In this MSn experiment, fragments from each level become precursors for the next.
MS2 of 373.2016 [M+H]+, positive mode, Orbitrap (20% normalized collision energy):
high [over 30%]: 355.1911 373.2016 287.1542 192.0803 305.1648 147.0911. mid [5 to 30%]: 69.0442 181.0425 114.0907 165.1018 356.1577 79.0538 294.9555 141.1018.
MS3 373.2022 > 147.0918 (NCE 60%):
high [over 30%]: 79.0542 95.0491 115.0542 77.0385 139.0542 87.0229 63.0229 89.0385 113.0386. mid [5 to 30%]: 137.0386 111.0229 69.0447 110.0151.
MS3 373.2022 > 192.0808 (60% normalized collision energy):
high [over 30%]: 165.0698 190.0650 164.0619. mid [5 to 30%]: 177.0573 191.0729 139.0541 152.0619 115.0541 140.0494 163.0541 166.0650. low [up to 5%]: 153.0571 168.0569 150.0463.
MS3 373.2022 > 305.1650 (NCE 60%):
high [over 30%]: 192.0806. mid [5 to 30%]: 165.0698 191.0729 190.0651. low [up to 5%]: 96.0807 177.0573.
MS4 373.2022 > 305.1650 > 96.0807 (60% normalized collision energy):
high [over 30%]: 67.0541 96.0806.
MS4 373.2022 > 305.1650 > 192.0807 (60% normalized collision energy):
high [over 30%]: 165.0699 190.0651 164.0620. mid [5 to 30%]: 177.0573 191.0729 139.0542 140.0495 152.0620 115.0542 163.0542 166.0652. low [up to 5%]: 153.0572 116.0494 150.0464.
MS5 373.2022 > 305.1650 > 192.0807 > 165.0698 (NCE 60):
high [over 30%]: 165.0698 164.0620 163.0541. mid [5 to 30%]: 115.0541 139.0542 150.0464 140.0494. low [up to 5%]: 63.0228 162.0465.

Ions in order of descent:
C23H25N4O+ -(C14H14N2O)-> C9H11N2+
C23H25N4O+ -(C9H15N3O)-> C14H10N+
C23H25N4O+ -(C3H4N2)-> C20H21N2O+ -(C14H11NO)-> C6H10N+
C23H25N4O+ -(C3H4N2)-> C20H21N2O+ -(C6H11NO)-> C14H10N+ -(CHN)-> C13H9+
FORMULA: C23H24N4O
SMILES: N#Cc1ccccc1-c1ccc(CNC2CC(Cn3cccn3)CC2O)cc1
